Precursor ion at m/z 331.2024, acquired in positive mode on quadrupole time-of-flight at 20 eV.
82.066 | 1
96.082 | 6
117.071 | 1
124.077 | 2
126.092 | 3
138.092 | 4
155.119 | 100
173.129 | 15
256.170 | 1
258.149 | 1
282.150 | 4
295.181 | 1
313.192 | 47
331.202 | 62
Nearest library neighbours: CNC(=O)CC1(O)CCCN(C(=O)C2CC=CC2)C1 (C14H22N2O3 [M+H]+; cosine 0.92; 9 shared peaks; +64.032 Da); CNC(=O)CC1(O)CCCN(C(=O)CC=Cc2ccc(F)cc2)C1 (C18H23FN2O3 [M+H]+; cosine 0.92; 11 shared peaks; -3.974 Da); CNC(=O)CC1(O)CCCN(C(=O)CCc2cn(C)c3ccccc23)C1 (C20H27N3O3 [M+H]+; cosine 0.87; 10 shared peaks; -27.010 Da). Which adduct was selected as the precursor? [M+H]+. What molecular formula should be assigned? C19H26N2O3. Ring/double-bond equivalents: 8. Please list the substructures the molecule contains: amide, alcohol, benzene ring, piperidine. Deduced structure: N1(C(=O)CCC=Cc2ccccc2)CCCC(O)(CC(=O)NC)C1.
